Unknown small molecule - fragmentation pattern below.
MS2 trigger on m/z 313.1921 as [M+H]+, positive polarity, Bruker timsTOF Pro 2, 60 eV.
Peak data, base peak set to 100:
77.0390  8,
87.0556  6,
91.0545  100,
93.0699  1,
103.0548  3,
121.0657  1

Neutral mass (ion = [M+H]+): 313.1921 - 1.0073 = 312.1848 Da.
Accurate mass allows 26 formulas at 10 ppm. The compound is C19H24N2O2 (+3.3 ppm, 9 rings plus double bonds).
How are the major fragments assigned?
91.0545 C7H7+, loss of C12H18N2O2; benzyl/tropylium
87.0556 C3H7N2O+, loss of C16H18O
77.0390 C6H5+, loss of C13H20N2O2; phenyl
Fragmentation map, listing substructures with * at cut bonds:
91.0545 *Cc1ccccc1
Top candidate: 1-(2-phenoxyethyl)-3-(4-phenylbutan-2-yl)urea, C19H24N2O2, SMILES CC(CCc1ccccc1)NC(=O)NCCOc1ccccc1
